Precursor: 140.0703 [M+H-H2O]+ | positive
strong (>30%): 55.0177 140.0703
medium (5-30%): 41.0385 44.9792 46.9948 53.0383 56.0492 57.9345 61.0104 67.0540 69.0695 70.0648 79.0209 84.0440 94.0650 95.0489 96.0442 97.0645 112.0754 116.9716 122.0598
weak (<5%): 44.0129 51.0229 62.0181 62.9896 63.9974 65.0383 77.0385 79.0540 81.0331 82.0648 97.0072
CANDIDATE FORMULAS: C7H11NO3 (-1.9 ppm)
FORMULA: C7H11NO3
CLASS: Organoheterocyclic compounds / Pyrrolidines
SMILES: O=C(O)CCC1CCC(=O)N1
INSTRUMENT: Orbitrap ID-X, MSn scans merged into one pseudo-MS2
COLLISION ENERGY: NCE 20/30/40/60 merged
